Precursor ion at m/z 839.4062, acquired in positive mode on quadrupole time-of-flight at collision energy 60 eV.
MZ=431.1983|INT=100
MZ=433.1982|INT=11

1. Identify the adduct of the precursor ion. [2M+Na]+
2. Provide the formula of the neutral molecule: C21H32N2O4S
